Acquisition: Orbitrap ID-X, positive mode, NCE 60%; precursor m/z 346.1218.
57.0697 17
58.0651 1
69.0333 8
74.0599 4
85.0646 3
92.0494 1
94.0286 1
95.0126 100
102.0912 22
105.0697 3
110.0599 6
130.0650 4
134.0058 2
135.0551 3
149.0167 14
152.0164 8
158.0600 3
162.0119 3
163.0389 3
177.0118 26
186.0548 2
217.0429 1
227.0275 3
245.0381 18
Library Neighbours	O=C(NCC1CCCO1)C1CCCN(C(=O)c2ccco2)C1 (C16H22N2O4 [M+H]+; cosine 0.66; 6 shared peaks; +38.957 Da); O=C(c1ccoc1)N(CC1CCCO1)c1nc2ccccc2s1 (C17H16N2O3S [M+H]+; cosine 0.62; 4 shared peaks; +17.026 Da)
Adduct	[M+H]+
Candidate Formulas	C17H19N3O3S (-0.5 ppm), C13H23F3NO2PS (+1.7 ppm), C10H19N9OS2 (-2.5 ppm), C10H25ClN5O2PS (-2.9 ppm); 35 CHNOPSFCl formulas within 5 ppm
Formula	C17H19N3O3S
Fragments	245.0381 C12H9N2O2S+, 177.0118 C8H5N2OS+, 102.0912 C5H12NO+, 95.0126 C5H3O2+, 57.0697 C4H9+
Smiles	CCCCC(=O)NC(=S)Nc1cccc(NC(=O)c2ccco2)c1
